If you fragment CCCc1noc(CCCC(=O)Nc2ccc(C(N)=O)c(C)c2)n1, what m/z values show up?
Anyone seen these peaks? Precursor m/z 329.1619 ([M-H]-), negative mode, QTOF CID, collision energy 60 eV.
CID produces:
106.0665   100 | 131.0617   36 | 149.0722   15
